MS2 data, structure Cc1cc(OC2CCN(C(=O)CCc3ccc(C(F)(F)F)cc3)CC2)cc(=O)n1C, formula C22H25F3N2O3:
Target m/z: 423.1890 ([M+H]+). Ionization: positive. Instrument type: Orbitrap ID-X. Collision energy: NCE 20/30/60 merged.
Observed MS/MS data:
Product m/z    int
140.070        100
423.189        40
84.080         37
284.126        20
56.049         9
403.183        8
340.115        8
55.054         6
264.119        6
98.060         6
173.057        3
153.051        2
